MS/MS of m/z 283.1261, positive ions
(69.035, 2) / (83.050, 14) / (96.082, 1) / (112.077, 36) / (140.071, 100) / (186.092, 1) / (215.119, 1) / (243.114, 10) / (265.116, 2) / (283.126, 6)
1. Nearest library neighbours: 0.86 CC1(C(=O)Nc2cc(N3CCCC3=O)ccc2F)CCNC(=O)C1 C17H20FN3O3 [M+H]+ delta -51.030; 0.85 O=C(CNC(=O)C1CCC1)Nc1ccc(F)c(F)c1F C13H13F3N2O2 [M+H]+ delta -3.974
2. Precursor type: [M+H]+
3. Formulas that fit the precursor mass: C11H17F3N2O3 (-1.1 ppm), C14H16F2N2O2 (+3.0 ppm), C8H19ClN6O3 (-6.7 ppm), C10H23N2O3PS (+7.5 ppm), C9H19FN4O3S (+9.3 ppm); 25 CHNOPSFCl formulas within 10 ppm
4. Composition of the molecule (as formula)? C14H16F2N2O2
5. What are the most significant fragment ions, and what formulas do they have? 243.114 C14H15N2O2+; 140.071 C7H10NO2+; 112.077 C6H10NO+; 83.050 C5H7O+
6. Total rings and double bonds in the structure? 7
7. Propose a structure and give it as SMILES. CC1(C(=O)Nc2ccccc2C(F)F)CCNC(=O)C1
8. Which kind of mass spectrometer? Bruker timsTOF Pro 2
9. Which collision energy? stepped 20/40/60 eV
10. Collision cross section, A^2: 159.4
